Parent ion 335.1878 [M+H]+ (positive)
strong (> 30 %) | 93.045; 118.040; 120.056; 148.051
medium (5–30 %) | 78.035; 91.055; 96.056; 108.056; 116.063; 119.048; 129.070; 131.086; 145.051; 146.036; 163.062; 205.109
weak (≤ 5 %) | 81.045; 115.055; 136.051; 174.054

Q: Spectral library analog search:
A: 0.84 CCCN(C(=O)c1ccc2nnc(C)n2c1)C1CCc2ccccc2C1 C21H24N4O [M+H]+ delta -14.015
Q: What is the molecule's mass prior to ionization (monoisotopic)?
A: 334.1794
Q: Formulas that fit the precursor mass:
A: C9H25ClF2N8O (-0.8 ppm), C12H24ClFN8 (+2.6 ppm), C20H22N4O (+3.5 ppm); 29 CHNOPSFCl formulas within 10 ppm
Q: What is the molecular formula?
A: C20H22N4O
Q: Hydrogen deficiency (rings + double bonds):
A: 12
Q: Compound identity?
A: N-propyl-N-(1,2,3,4-tetrahydronaphthalen-2-yl)-[1,2,4]triazolo[4,3-a]pyridine-6-carboxamide
Q: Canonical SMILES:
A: CCCN(C(=O)c1ccc2nncn2c1)C1CCc2ccccc2C1
Q: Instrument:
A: Bruker timsTOF Pro 2
Q: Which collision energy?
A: 60 eV
Q: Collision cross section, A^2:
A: 186.3
